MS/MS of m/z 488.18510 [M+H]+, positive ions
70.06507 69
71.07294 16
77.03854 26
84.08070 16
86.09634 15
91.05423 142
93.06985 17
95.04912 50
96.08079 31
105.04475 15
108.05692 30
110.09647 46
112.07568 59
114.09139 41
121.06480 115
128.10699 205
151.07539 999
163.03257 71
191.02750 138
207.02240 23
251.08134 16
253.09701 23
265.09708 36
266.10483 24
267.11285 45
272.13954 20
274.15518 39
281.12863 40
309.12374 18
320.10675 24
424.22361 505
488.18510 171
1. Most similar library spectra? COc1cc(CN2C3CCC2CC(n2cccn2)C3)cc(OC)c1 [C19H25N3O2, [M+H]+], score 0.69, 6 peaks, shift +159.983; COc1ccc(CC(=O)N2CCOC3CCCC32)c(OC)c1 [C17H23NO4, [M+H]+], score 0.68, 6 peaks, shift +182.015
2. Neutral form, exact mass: 487.1777
3. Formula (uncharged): C24H29N3O6S
4. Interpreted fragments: 191.02750 C9H7N2OS+; 163.03257 C8H7N2S+; 151.07539 C9H11O2+; 128.10699 C7H14NO+; 121.06480 C8H9O+; 112.07568 C6H10NO+; 91.05423 C7H7+; 70.06507 C4H8N+
5. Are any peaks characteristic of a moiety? 91.05423 = benzyl/tropylium
6. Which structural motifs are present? amide, sulfone, methoxy, benzene ring, morpholine, imidazole
7. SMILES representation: COc1cc(CS(=O)(=O)c2nc3ccccc3n2CC(=O)N2CC(C)OC(C)C2)cc(OC)c1
8. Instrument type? Orbitrap ID-X
9. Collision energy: NCE 20/30/60 merged
